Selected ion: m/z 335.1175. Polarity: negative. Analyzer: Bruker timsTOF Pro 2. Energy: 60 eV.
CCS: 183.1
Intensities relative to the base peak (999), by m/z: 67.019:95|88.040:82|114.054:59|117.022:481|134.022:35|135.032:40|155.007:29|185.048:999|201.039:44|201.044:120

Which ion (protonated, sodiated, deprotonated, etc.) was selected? [M-H]-. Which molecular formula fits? C17H21ClN2O3. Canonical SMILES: COCC(=O)NC1CN(C(=O)C2(Cc3ccccc3Cl)CC2)C1.
